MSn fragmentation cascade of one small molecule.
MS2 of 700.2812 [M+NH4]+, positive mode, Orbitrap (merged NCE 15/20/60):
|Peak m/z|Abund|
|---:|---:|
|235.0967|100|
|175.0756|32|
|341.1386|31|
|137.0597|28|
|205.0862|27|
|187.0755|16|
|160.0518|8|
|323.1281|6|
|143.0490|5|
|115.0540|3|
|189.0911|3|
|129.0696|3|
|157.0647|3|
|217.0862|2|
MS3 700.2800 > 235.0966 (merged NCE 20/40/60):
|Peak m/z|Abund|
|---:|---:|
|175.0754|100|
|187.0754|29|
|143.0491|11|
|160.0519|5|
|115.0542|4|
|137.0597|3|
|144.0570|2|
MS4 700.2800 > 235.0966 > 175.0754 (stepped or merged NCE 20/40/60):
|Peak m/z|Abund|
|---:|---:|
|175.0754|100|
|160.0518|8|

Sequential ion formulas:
C32H46NO16+ -(C19H31NO12)-> C13H15O4+ -(C2H4O2)-> C11H11O2+
FORMULA: C32H42O16
SMILES: COc1cc(C2OCC3C(c4ccc(OC5OC(CO)C(O)C(O)C5O)c(OC)c4)OCC23)ccc1OC1OC(CO)C(O)C(O)C1O
NAME: Pinoresinol diglucoside
